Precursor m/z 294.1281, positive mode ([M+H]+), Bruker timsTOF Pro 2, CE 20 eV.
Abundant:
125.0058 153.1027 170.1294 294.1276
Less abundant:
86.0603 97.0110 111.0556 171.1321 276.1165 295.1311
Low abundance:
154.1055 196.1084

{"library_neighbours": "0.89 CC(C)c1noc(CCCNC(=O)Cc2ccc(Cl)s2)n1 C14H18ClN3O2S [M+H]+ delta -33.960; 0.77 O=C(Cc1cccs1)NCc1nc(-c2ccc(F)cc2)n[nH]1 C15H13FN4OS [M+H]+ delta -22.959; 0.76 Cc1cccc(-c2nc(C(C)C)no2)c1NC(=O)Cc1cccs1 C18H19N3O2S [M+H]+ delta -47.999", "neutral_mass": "293.1198", "formula": "C14H19N3O2S", "smiles": "CC(C)c1noc(CCCNC(=O)Cc2cccs2)n1"}
